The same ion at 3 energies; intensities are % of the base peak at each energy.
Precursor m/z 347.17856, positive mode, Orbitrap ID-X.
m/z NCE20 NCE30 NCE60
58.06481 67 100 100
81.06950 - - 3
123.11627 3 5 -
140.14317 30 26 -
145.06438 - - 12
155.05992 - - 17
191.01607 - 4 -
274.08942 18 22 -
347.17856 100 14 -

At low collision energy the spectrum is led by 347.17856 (C19H27N2O2S+); at high energy, 58.06481 (C3H8N+) takes over.
adduct: [M+H]+
fragments: 274.08942 C15H16NO2S+, 140.14317 C9H18N+, 58.06481 C3H8N+
formula: C19H26N2O2S
smiles: CC1(C)CC(NS(=O)(=O)c2cccc3ccccc23)CC(C)(C)N1
name: N-(2,2,6,6-tetramethylpiperidin-4-yl)naphthalene-1-sulfonamide
